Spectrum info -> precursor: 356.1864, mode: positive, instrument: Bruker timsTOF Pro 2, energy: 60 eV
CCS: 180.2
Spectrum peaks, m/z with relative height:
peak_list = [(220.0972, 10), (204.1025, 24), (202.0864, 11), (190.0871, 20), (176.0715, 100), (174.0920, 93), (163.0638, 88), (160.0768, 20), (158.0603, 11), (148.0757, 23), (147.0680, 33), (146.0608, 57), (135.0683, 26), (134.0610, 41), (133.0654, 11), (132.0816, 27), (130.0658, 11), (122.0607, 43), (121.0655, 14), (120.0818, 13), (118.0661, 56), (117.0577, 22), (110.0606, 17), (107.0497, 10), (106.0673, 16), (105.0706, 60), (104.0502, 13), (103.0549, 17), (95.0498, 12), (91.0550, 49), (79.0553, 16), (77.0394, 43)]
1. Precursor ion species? [M+H]+
2. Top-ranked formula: C21H25NO4
3. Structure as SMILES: CC(C)c1ccccc1OCC(O)COc1ccc2c(c1)NC(=O)CC2
4. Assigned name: 7-{2-hydroxy-3-[2-(propan-2-yl)phenoxy]propoxy}-1,2,3,4-tetrahydroquinolin-2-one
